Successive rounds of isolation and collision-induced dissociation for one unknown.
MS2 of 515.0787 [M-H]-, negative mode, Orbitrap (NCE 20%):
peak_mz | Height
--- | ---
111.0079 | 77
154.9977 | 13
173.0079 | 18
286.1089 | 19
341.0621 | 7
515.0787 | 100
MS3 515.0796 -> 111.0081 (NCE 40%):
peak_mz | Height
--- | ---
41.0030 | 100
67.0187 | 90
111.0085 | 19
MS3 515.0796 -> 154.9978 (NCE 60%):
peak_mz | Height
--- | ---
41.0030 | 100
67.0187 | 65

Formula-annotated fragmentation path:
C20H22BCl2N2O9- -(C15H19BCl2N2O6)-> C5H3O3-
C20H22BCl2N2O9- -(C14H19BCl2N2O4)-> C6H3O5-
FORMULA	C20H23BCl2N2O9
CLASS	Benzoic acids and derivatives
SMILES	CC(C)CC(NC(=O)CNC(=O)c1cc(Cl)ccc1Cl)B1OC(=O)C(CC(=O)O)(CC(=O)O)O1
NAME	Ixazomib
